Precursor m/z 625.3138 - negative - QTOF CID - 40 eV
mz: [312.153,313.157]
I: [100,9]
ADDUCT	[2M-H]-
NEUTRAL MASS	313.1602
FORMULA	C15H21F2N3O2
FRAGMENTS	312.153 C15H20F2N3O2-
